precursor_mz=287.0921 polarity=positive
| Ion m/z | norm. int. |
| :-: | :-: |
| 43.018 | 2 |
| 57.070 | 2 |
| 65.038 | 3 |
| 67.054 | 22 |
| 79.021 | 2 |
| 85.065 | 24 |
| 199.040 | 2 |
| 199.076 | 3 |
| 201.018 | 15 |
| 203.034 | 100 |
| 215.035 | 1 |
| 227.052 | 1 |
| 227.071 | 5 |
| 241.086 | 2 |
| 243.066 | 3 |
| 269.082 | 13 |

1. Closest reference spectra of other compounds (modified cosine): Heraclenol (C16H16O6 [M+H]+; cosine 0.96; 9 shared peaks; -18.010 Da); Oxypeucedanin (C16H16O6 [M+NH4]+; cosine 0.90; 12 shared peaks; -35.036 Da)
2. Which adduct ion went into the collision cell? [M+H]+
3. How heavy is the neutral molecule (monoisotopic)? 286.0841
4. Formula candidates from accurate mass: C17H18S2 (-0.6 ppm), C11H17F3O3S (-0.8 ppm), C16H14O5 (+2.4 ppm), C14H16F2O2S (+3.2 ppm); 19 CHNOPSFCl formulas within 5 ppm
5. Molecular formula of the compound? C16H14O5
6. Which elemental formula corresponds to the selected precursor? C16H15O5+
7. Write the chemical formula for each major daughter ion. 269.082 C16H13O4+; 227.071 C14H11O3+; 203.034 C11H7O4+; 201.018 C11H5O4+; 85.065 C5H9O+; 67.054 C5H7+
8. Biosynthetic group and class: Shikimates and Phenylpropanoids / Coumarins / Furocoumarins
9. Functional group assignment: benzene ring, furan, epoxide
10. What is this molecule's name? Heraclenin
11. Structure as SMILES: CC1(C)OC1COc1c2occc2cc2ccc(=O)oc12
12. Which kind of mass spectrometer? Orbitrap ID-X
13. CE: NCE 20
